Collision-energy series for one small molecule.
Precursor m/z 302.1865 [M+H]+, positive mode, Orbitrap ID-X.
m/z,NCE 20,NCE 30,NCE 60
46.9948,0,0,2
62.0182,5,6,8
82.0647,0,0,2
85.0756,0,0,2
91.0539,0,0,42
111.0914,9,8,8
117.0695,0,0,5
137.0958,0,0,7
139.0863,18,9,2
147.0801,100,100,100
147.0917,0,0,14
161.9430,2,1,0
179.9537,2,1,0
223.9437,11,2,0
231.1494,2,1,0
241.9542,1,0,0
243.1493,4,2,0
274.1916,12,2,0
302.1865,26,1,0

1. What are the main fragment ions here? 274.1916 C16H24N3O+; 147.0917 C9H11N2+; 147.0801 C10H11O+; 139.0863 C7H11N2O+; 91.0539 C7H7+
2. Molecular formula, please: C17H23N3O2
3. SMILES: CCCc1ccc(C(=O)N2CC(N3CCNC(=O)C3)C2)cc1
